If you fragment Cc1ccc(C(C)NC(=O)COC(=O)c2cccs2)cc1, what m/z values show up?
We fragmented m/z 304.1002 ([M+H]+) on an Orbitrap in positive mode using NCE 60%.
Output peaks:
S above 30% of base peak: [110.9902; 119.0859]
M 5-30%: [91.0544; 117.0703]
W below 5%: [103.0545]
